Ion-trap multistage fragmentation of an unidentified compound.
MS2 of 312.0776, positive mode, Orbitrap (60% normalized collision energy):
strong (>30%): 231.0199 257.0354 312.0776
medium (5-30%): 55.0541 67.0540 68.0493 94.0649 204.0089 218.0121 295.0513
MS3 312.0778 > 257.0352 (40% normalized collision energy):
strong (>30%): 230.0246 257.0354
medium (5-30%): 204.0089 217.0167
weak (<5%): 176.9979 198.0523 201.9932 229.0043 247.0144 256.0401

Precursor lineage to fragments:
C14H13F3N3S+ -(C3H5N)-> C11H8F3N2S+
Adduct	[M+H]+
Formula	C14H12F3N3S
Smiles	N#CC1CCN(c2nc3ccc(C(F)(F)F)cc3s2)CC1
